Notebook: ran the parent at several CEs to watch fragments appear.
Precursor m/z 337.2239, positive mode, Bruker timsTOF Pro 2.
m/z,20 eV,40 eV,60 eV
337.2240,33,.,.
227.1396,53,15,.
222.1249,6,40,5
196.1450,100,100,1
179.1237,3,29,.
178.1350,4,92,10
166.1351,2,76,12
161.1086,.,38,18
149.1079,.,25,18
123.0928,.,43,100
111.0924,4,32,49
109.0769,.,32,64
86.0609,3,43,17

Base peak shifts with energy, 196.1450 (C10H18N3O+) first, then 123.0928 (C7H11N2+) at the top of the ramp.
Precursor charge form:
[M+H]+
Molecular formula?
C17H28N4O3
What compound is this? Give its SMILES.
Cc1nn(C)c(C)c1C1OCCC1NC(=O)NC(C)C1CCOC1
